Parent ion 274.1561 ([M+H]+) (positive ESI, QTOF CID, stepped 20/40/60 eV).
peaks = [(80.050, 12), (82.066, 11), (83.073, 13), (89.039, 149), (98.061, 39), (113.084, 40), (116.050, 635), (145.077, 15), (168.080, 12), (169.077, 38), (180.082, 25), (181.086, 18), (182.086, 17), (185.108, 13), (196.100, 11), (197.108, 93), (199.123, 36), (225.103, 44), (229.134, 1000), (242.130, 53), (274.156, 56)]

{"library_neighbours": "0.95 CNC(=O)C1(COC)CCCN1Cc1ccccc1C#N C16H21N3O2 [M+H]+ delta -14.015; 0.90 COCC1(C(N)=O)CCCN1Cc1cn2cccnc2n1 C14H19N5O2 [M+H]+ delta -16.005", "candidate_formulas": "C7H21ClFN7O (+3.0 ppm), C15H19N3O2 (+4.0 ppm), C9H21F2N3O4 (-4.4 ppm), C10H19F4N3O (+8.8 ppm), C8H16FN9O (+9.7 ppm); 14 CHNOPSFCl formulas within 10 ppm", "formula": "C15H19N3O2", "fragments": "229.134 C14H17N2O+, 116.050 C8H6N+, 89.039 C7H5+", "smiles": "c1ccc(CN2CCCC2(COC)C(N)=O)c(C#N)c1"}
